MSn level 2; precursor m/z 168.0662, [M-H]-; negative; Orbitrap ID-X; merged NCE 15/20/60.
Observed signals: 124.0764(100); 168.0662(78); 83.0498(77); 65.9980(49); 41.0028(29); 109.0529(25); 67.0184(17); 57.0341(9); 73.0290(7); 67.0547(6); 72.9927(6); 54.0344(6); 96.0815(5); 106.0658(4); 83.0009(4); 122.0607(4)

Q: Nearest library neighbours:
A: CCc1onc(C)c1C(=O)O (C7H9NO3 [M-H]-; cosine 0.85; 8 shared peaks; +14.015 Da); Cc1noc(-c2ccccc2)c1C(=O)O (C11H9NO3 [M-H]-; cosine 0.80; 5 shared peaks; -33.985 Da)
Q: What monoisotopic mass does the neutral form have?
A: 169.0739
Q: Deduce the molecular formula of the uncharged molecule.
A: C8H11NO3
Q: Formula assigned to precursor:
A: C8H10NO3-
Q: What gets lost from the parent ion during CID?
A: CO2 (carbon dioxide) to 124.0764
Q: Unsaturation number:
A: 4
Q: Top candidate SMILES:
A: C(C)(C)c1onc(C)c1C(=O)O
